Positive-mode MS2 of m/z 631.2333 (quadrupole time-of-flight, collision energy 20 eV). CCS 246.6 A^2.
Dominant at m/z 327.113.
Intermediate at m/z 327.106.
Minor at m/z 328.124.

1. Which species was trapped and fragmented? [2M+Na]+
2. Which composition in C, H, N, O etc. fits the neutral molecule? C19H16N2O2
